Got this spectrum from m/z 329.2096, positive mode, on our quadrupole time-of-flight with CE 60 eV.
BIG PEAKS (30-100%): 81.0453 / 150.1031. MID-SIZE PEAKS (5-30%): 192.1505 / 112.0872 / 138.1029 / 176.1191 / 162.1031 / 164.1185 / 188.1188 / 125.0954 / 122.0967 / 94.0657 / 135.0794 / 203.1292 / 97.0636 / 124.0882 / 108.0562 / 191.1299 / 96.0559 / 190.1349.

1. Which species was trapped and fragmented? [M+H]+
2. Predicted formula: C17H24N6O
3. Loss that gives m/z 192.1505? C6H7N3O
4. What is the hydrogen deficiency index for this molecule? 9
5. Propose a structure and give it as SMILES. CC(C)c1n[nH]c(C2CN(C(=O)Cn3cccn3)CC2C2CC2)n1
